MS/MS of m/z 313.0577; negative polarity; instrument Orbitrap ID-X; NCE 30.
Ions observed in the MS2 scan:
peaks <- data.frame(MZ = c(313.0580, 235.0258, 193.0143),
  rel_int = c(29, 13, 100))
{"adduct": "[M-H]-", "formula": "C13H14O9", "precursor_ion": "C13H13O9-", "rdbe": "7", "class": "Benzenoids > Benzene and substituted derivatives", "np_class": "Shikimates and Phenylpropanoids > Coumarins", "smiles": "O=C1OC2C(OC(CO)C(O)C2O)c2c1cc(O)c(O)c2O", "name": "Norbergenin", "reported_from": "Ardisia japonica, Mallotus philippinensis, Mallotus japonicus, Ardisia paniculata"}
